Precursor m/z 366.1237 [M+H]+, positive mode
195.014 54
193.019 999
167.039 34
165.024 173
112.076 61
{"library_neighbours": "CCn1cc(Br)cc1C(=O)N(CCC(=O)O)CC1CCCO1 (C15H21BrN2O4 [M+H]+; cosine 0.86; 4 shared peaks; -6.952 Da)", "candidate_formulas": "C15H19N5O4S (+1.8 ppm), C16H15N9S (-1.9 ppm), C17H21Cl2N5 (-2.7 ppm), C14H24Cl2F3NO2 (+7.7 ppm); 101 CHNOPSFCl formulas within 10 ppm", "formula": "C15H19N5O4S", "smiles": "Cc1nc(-c2nnc[nH]2)sc1C(=O)N(CCC(=O)O)CC1CCCO1", "instrument": "Bruker timsTOF Pro 2", "collision_energy": "40 eV", "ccs": "185.3"}
